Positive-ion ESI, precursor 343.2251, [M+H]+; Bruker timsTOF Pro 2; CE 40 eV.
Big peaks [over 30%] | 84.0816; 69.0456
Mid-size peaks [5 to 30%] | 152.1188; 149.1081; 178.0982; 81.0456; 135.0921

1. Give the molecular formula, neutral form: C18H26N6O
2. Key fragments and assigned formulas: 178.0982 C9H12N3O+, 152.1188 C8H14N3+, 149.1081 C9H13N2+, 135.0921 C8H11N2+, 84.0816 C5H10N+, 81.0456 C4H5N2+, 69.0456 C3H5N2+
3. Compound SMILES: O=C(NCc1ccn(C2CCCC2)n1)N1CCCCC1c1ncc[nH]1
